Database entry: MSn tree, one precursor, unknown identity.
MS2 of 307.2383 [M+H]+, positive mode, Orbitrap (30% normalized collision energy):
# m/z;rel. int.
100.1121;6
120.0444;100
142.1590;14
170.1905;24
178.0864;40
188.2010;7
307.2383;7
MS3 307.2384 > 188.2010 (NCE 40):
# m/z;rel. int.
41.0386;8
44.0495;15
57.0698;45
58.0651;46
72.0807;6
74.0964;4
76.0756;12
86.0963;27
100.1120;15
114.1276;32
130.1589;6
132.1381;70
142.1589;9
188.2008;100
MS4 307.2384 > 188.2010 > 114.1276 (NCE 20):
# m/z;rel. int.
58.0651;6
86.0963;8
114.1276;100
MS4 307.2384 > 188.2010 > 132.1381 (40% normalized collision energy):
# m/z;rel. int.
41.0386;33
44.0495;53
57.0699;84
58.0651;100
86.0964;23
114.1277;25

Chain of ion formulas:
C18H31N2O2+ -(C7H5NO)-> C11H26NO+ -(C4H10O)-> C7H16N+
C18H31N2O2+ -(C7H5NO)-> C11H26NO+ -(C4H8)-> C7H18NO+
{"formula": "C18H30N2O2", "class": "Benzene and substituted derivatives / Benzoic acids and derivatives", "smiles": "C(CCC)N(CCCC)CCCOC(=O)c1ccc(N)cc1", "name": "butacaine"}
